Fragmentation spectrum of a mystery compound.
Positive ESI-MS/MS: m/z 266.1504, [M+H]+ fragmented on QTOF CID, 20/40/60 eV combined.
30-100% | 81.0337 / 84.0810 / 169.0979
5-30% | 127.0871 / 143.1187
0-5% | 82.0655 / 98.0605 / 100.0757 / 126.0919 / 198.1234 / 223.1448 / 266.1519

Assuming [M+H]+, what neutral mass results? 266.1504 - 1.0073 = 265.1431 Da.
At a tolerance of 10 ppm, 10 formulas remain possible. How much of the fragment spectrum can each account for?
C13H19N3O3 +1.8 ppm, 99%
C10H20FN3O4 -2.5 ppm, 33%
C11H24NO4P -4.4 ppm, 19%
C8H20ClN7O +5.0 ppm, 35%
C7H20N7O2P +5.7 ppm, 100%
Rather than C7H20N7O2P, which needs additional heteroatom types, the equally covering C13H19N3O3 is selected (+1.8 ppm, RDBE 6).
Sub-formulas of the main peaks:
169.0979 C8H13N2O2+, loss of C5H7NO
143.1187 C7H15N2O+, loss of C6H5NO2
127.0871 C6H11N2O+, loss of C7H9NO2
126.0919 C7H12NO+, loss of C6H8N2O2
84.0810 C5H10N+, loss of C8H10N2O3; tetrahydropyridinium (piperidine type)
81.0337 C5H5O+, loss of C8H15N3O2
Structure: C(C)(=O)NC1CCCN(C(=O)NCc2ccco2)C1 (C13H19N3O3).
